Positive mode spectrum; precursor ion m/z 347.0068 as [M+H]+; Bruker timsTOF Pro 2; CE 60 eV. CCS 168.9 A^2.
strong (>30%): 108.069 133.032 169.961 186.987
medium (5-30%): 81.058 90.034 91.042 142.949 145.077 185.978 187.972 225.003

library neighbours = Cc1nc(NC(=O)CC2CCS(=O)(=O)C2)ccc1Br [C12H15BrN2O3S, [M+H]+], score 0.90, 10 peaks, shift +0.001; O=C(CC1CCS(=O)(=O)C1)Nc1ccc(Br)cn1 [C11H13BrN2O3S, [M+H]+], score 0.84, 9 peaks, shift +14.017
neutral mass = 345.9987
formula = C12H15BrN2O3S
smiles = Cc1cc(NC(=O)CC2CCS(=O)(=O)C2)ncc1Br
